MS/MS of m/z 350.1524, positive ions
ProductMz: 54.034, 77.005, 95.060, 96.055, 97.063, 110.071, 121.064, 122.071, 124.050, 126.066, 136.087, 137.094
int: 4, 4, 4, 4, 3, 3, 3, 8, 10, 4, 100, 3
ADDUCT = [M+H]+
NEUTRAL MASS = 349.1460
FORMULA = C17H23N3O3S
PRECURSOR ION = C17H24N3O3S+
FRAGMENTS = 136.087 C7H10N3+; 126.066 C5H8N3O+; 124.050 C5H6N3O+; 122.071 C6H8N3+; 77.005 C2H5OS+
SMILES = Cc1ccc(C(C)C)c(OCc2nnc3n2CCS(=O)(=O)CC3)c1
INSTRUMENT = Orbitrap ID-X
COLLISION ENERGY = NCE 60
